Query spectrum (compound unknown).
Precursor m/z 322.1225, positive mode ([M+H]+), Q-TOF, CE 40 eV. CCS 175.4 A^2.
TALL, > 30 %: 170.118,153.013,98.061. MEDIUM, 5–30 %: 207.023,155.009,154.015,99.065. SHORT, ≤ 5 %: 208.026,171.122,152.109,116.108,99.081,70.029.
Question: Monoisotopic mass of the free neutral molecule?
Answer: 321.1147
Question: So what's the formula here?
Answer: C15H19N3O3S
Question: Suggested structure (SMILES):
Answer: C(=O)(CCn1cnc2sccc2c1=O)N1CCOCC1(C)C
